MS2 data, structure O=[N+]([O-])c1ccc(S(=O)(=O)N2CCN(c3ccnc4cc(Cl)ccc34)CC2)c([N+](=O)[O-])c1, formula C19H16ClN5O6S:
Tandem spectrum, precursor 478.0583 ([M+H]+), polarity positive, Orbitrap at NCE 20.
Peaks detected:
246.079 (10, C13H13ClN3+), 478.059 (100, C19H17ClN5O6S+)
